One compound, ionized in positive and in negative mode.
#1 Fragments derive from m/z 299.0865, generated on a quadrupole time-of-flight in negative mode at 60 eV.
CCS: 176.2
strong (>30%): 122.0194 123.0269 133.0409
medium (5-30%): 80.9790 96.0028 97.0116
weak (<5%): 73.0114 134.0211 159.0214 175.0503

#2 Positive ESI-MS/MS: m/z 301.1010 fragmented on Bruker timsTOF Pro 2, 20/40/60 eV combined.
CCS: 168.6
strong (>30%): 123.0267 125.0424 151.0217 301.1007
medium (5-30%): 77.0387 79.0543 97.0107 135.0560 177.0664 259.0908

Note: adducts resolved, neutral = 300.0938 from 299.0865 as [M-H]-, 300.0937 from 301.1010 as [M+H]+.
Based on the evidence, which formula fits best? C16H16N2O2S
What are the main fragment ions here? from the [M+H]+ precursor, 177.0664 C9H9N2O2+, 151.0217 C8H7OS+, 125.0424 C7H9S+, 123.0267 C7H7S+, 79.0543 C6H7+
Structure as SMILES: CC(=O)Nc1cccc(NC(=O)c2sccc2C2CC2)c1
